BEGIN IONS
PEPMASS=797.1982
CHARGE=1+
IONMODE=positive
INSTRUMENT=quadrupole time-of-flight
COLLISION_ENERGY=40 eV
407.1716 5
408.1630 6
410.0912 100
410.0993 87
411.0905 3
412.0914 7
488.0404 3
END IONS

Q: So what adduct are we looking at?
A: [2M+Na]+
Q: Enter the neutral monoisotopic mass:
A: 387.1053
Q: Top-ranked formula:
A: C19H18FN3O3S
Q: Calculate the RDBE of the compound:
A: 12
